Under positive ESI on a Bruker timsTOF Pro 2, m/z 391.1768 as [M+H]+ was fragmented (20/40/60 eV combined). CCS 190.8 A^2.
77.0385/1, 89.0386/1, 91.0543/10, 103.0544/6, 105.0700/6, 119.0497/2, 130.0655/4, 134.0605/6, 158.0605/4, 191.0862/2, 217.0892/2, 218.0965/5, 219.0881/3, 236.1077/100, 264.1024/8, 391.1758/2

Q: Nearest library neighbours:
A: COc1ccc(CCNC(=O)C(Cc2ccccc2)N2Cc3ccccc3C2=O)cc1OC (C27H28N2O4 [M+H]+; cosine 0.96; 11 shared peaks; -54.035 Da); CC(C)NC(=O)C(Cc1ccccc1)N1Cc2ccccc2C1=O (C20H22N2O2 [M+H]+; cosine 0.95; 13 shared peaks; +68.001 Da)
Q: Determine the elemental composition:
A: C22H22N4O3
Q: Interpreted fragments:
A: 264.1024 C17H14NO2+; 236.1077 C16H14NO+; 91.0543 C7H7+
Q: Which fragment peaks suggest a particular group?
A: 91.0543 = benzyl/tropylium
Q: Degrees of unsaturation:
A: 14
Q: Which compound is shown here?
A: (2R)-N-[1-(3-methyl-1,2,4-oxadiazol-5-yl)ethyl]-2-(1-oxo-2,3-dihydro-1H-isoindol-2-yl)-3-phenylpropanamide
Q: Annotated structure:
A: Cc1noc(C(C)NC(=O)C(Cc2ccccc2)N2Cc3ccccc3C2=O)n1
